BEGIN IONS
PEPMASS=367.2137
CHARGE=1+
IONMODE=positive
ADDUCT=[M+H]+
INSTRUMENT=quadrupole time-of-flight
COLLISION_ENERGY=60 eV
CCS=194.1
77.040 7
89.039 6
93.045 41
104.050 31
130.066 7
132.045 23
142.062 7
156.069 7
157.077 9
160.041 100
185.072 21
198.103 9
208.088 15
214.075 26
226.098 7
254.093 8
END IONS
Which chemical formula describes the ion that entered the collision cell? C21H27N4O2+. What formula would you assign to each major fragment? 160.041 C9H6NO2+, 104.050 C7H6N+, 93.045 C5H5N2+. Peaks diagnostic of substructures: 77.040 = phenyl. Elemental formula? C21H26N4O2. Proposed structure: Cc1nccc(C(=O)Nc2cc(C(=O)N3CC(C)CC(C)C3)ccc2C)n1.
